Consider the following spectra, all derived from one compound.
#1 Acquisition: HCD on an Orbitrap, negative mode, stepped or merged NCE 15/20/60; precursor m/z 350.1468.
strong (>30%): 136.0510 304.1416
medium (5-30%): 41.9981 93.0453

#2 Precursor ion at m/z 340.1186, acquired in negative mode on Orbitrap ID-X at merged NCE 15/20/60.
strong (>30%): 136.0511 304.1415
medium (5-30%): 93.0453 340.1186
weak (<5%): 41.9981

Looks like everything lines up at 305.1486 from 350.1468 as [M+HCOO]-; 305.1492 from 340.1186 as [M+Cl]- neutral.
FORMULA	C14H19N5O3
FRAGMENTS	from the [M+HCOO]- precursor, 304.1416 C14H18N5O3-; 136.0510 C6H6N3O-; 93.0453 C5H5N2-; 41.9981 CNO-
SMILES	CCC(=O)N1CCC(NC(=O)Nc2ccc(C(N)=O)nc2)C1
